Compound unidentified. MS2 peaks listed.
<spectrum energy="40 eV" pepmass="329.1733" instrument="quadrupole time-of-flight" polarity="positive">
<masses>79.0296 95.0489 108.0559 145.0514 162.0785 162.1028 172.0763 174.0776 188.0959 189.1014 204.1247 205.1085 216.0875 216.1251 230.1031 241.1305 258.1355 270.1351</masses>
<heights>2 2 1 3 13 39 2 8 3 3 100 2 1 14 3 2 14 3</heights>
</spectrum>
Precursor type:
[M+H]+
Calculate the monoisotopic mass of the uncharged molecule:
328.1648
Which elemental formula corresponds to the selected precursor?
C16H21N6O2+
Which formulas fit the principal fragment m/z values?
258.1355 C13H16N5O+, 204.1247 C10H14N5+, 162.1028 C9H12N3+
Label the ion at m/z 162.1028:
C9H12N3+
Loss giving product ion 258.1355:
C3H5NO
Suggest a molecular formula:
C16H20N6O2
What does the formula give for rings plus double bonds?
10
Functional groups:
amide, pyrazole, pyrimidine
Assigned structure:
C1(C(=O)Nc2cc(C(C)C)nn2-c2ncccn2)CN(C(C)=O)C1
